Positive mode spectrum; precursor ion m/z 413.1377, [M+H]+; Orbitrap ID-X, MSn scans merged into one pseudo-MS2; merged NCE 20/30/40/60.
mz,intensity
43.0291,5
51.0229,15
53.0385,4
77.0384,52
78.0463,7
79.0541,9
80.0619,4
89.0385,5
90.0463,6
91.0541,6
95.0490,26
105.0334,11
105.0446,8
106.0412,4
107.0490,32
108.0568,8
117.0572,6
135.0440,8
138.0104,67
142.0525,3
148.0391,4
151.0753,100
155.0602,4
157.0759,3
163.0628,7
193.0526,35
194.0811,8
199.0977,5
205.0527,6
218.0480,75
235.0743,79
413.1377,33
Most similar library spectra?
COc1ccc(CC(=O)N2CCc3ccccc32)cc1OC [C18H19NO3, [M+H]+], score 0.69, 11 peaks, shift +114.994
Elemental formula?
C21H21ClN4O3
Top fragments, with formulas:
235.0743 C11H12ClN4+, 218.0480 C11H9ClN3+, 193.0526 C10H10ClN2+, 151.0753 C9H11O2+, 77.0384 C6H5+
Q: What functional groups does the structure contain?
amide, methoxy, benzene ring, pyrazole, aryl chloride
Write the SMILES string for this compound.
COc1ccc(CC(=O)NN=Cc2c(C)nn(-c3ccccc3)c2Cl)cc1OC
